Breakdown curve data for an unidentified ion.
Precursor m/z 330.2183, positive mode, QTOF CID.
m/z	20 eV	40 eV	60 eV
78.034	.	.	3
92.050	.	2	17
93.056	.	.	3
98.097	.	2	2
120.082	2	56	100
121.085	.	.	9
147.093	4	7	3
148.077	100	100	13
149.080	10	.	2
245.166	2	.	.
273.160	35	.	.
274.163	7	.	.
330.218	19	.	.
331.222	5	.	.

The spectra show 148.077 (C9H10NO+) as the strongest signal at low energy, with 120.082 (C8H10N+) taking its place at high energy.
In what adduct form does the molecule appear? [M+H]+
So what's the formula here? C19H27N3O2
Tentative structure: C(C=C)NC(=O)C1(NC(=O)CCCc2ccccn2)CCCCC1
Name: N-(prop-2-en-1-yl)-1-[4-(pyridin-2-yl)butanamido]cyclohexane-1-carboxamide
